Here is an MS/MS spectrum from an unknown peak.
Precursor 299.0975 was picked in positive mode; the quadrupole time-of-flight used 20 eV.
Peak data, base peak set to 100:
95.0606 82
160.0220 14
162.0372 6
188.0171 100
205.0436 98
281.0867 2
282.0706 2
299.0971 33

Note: [M+H]+ assumed; M = 299.0975 - 1.0073 = 298.0902 Da.
Formula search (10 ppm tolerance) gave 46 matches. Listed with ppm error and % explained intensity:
C12H15FN4O2S +0.8 ppm, 99%
C13H19N2O2PS -0.9 ppm, 97%
C7H16ClFN8S +3.7 ppm, 99%
C9H13F3N4O4 +4.5 ppm, 98%
C15H14N4OS +4.7 ppm, 98%
Coverage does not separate C15H14N4OS from C12H15FN4O2S; the formula is C15H14N4OS (+4.7 ppm, RDBE 11).
Interpretation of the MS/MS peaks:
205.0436 C10H9N2OS+, loss of C5H6N2
188.0171 C10H6NOS+, loss of C5H9N3
162.0372 C9H8NS+, loss of C6H7N3O
160.0220 C9H6NS+, loss of C6H9N3O
95.0606 C5H7N2+, loss of C10H8N2OS
Identified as Cc1cc(CNC(=O)c2cnc(-c3ccccc3)s2)[nH]n1 (molecular formula C15H14N4OS).
